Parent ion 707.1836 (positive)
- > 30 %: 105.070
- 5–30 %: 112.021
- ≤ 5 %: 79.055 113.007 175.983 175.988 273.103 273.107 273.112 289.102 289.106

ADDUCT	[2M+H]+
FORMULA	C15H19N3O3S2
PRECURSOR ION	C30H39N6O6S4+
FRAGMENTS	175.983 C5H6NO2S2+, 112.021 C5H6NS+, 105.070 C8H9+
SMILES	Cc1ccc(CN(C)C(=O)NCc2ccc(S(N)(=O)=O)s2)cc1
INSTRUMENT	Bruker timsTOF Pro 2
COLLISION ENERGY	60 eV
CCS	250.2
